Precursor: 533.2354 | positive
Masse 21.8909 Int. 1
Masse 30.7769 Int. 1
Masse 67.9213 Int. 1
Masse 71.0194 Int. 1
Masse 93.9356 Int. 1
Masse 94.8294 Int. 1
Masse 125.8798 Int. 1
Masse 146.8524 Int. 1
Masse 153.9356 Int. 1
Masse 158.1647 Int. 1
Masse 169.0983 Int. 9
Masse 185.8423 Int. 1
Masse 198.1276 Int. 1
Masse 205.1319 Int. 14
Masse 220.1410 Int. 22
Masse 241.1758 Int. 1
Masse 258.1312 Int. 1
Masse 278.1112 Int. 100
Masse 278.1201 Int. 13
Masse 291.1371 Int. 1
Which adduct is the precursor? [2M+Na]+
Monoisotopic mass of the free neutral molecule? 255.1219
Neutral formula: C11H17N3O4
How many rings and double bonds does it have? 5
Translate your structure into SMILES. CC1(C)CN(C(=O)c2cc(=O)[nH][nH]2)CC(CO)O1
MS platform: Bruker timsTOF Pro 2
Collision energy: stepped 20/40/60 eV
